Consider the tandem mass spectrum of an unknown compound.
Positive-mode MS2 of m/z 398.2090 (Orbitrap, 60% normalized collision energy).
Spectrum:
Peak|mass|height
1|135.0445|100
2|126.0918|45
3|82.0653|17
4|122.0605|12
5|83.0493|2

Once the [M+H]+ adduct is accounted for, M = 398.2090 - 1.0073 = 397.2017 Da.
Even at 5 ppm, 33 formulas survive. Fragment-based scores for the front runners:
C20H32NO5P -0.2 ppm, 100%
C21H32ClNO4 -0.7 ppm, 100%
C19H28FN3O5 +1.1 ppm, 100%
C22H27N3O4 +3.9 ppm, 100%
Result: C22H27N3O4 (+3.9 ppm, RDBE 11). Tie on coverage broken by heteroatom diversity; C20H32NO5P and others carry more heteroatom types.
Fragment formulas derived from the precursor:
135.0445 C8H7O2+, loss of C14H21N3O2; methylenedioxybenzyl or methoxybenzoyl
126.0918 C7H12NO+, loss of C15H16N2O3
122.0605 C7H8NO+, loss of C15H20N2O3
82.0653 C5H8N+, loss of C17H20N2O4
Here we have N-[(2H-1,3-BENZODIOXOL-5-YL)METHYL]-2-[1-(3,5-DIMETHYL-1H-PYRROLE-2-CARBONYL)PIPERIDIN-4-YL]ACETAMIDE, C22H27N3O4, whose SMILES is c12ccc(CNC(=O)CC3CCN(C(=O)c4[nH]c(C)cc4C)CC3)cc1OCO2.
